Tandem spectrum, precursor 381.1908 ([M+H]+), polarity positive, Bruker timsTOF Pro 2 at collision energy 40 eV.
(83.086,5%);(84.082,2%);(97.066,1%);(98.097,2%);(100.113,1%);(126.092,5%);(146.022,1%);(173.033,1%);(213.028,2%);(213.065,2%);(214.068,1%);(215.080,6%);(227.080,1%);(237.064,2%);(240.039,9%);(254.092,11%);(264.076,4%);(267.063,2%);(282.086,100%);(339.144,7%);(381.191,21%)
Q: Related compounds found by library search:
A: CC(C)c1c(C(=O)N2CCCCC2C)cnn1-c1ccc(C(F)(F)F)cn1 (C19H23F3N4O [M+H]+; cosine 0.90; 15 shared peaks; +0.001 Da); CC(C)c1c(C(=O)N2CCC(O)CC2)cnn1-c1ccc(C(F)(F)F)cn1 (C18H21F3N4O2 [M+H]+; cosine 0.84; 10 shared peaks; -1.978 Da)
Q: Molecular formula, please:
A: C19H23F3N4O
Q: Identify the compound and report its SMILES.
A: c1cc(-n2ncc(C(=O)N3CCC(C)(C)C3)c2C(C)C)ncc1C(F)(F)F
